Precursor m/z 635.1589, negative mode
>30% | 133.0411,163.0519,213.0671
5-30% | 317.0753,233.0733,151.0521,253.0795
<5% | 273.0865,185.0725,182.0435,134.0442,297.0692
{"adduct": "[2M-H]-", "formula": "C13H13F3N2O4", "precursor_ion": "C26H25F6N4O8-", "fragments": "317.0753 C13H12F3N2O4-; 213.0671 C12H9N2O2-; 133.0411 C7H5N2O-", "rdbe": "7", "groups": "carboxylic acid, amide, pyridine, pyrrolidine, trifluoromethyl", "smiles": "Cc1cc(=O)[nH]cc1C(=O)N1CC(C(=O)O)C(C(F)(F)F)C1", "instrument": "Bruker timsTOF Pro 2", "collision_energy": "60 eV", "ccs": "234.3"}
